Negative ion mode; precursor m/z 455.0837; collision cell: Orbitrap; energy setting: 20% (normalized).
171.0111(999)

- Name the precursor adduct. [M-H]-
- Formulas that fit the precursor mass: C23H21ClN2O4S (-0.2 ppm), C13H13F5N8O5 (-4.2 ppm), C14H14F2N10O4S (+4.7 ppm); 189 CHNOPSFCl formulas within 5 ppm
- Best-fit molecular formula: C23H21ClN2O4S
- Proposed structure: c1cc(OC)ccc1S(=O)(=O)N1CCCc2cc(NC(=O)c3ccccc3Cl)ccc21
